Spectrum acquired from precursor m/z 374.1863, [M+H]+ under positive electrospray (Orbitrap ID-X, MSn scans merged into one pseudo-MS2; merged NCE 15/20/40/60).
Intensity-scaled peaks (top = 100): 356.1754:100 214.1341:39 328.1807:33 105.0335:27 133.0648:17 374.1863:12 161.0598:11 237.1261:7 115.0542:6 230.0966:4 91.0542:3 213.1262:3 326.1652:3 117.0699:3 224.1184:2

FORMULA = C23H23N3O2
PRECURSOR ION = C23H24N3O2+
FRAGMENTS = 356.1754 C23H22N3O+; 328.1807 C22H22N3+; 214.1341 C13H16N3+; 161.0598 C10H9O2+; 133.0648 C9H9O+; 115.0542 C9H7+; 105.0335 C7H5O+; 91.0542 C7H7+
DIAGNOSTIC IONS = 105.0335 = benzoyl
RDBE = 14
SMILES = O=C(CCC(=O)c1ccccc1)Nc1ccccc1-c1cn2c(n1)CCCC2
